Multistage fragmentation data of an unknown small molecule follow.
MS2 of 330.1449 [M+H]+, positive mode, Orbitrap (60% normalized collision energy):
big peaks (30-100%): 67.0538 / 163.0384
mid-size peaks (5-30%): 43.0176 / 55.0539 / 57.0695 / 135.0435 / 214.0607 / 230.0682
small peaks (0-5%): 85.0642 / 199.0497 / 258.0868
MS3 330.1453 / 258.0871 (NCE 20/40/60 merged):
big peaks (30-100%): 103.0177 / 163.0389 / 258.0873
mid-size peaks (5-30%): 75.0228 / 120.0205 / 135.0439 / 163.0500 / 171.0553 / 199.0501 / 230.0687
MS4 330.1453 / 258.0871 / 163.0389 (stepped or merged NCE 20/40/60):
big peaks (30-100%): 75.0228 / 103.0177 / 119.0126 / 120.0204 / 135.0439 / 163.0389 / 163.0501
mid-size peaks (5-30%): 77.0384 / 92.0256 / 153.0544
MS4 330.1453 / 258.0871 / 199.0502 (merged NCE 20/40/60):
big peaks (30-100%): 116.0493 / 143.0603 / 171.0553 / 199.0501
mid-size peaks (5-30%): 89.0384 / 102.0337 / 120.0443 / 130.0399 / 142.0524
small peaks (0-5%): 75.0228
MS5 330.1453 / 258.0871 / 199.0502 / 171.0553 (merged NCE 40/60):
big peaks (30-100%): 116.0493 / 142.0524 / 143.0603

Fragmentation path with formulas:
C17H20N3O4+, minus C4H8O gives C13H12N3O3+, minus C4H5N3 gives C9H7O3+
C17H20N3O4+, minus C4H8O gives C13H12N3O3+, minus C2H5NO gives C11H7N2O2+, minus CO gives C10H7N2O+
1. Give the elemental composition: C17H19N3O4
2. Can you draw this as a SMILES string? COC(=O)c1ccc(C(=O)Nc2cnn(C3CCOCC3)c2)cc1
